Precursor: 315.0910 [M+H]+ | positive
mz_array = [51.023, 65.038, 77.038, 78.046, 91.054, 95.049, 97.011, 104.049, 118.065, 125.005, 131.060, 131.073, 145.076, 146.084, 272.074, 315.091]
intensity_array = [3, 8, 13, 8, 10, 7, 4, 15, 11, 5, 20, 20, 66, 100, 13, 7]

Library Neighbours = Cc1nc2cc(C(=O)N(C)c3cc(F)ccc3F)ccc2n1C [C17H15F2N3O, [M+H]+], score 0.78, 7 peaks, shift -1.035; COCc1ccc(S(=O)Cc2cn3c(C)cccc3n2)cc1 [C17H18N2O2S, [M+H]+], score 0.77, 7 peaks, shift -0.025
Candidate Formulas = C15H14N4O2S (-0.1 ppm), C7H16ClFN8OS (-1.0 ppm), C15H11F5N2 (-1.6 ppm), C9H20Cl2N6S (-3.2 ppm), C8H17ClFN6O2P (+4.5 ppm); 30 CHNOPSFCl formulas within 5 ppm
Formula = C15H14N4O2S
Smiles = Cc1ccc(-n2nnnc2CS(=O)(=O)c2ccccc2)cc1
Instrument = Orbitrap ID-X, MSn scans merged into one pseudo-MS2
Collision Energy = stepped or merged NCE 20/30/40/60
